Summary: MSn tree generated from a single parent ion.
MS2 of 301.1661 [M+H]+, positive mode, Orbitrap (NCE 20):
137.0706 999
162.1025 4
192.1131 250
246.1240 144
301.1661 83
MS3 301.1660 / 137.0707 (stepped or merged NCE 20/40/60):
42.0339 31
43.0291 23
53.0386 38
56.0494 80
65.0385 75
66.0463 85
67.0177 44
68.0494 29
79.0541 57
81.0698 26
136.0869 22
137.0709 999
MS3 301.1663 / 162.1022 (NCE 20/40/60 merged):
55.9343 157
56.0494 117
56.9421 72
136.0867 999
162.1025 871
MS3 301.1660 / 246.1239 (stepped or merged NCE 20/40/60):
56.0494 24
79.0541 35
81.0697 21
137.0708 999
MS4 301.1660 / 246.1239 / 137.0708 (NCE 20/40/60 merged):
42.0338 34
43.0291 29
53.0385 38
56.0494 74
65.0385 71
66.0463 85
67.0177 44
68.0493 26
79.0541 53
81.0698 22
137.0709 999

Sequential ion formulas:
C16H21N4O2+, minus C9H12N2O gives C7H9N2O+
C16H21N4O2+, minus C7H9NO2 gives C9H12N3+
C16H21N4O2+, minus C3H5N gives C13H16N3O2+, minus C6H7NO gives C7H9N2O+
Question: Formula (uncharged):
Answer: C16H20N4O2
Question: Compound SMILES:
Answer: Cc1cc(OC2CN(C(=O)c3c(C)nn(C)c3C)C2)ccn1
